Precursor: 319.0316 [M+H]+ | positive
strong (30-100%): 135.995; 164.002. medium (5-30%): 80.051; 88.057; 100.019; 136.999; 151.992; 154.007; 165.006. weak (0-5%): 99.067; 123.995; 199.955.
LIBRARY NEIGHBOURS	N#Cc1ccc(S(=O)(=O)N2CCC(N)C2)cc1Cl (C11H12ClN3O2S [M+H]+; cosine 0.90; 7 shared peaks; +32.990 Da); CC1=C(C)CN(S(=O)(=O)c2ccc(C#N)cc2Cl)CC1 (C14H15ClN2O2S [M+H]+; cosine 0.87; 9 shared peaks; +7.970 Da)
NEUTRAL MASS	318.0241
FORMULA	C12H12ClFN2O3S
FRAGMENTS	135.995 C7H3ClN+; 88.057 C4H7FN+
RDBE	7
SMILES	N#Cc1ccc(S(=O)(=O)N2CC(F)CC2CO)c(Cl)c1
INSTRUMENT	Bruker timsTOF Pro 2
COLLISION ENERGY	40 eV
CCS	162.7
